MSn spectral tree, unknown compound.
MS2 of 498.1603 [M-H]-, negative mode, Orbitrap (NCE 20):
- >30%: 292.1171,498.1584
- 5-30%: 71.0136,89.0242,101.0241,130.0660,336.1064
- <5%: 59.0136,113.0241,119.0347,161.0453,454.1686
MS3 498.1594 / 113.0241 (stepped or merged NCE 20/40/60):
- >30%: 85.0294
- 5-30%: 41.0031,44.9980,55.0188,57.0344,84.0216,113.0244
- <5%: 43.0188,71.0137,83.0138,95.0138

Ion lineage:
C22H28NO12-, minus C17H23NO9 gives C5H5O3-
formula	C22H29NO12
class	1-pyranosylindoles
smiles	O=C(O)Cc1cn(C2OC(CO)C(O)C(O)C2OC2OC(CO)C(O)C(O)C2O)c2ccccc12
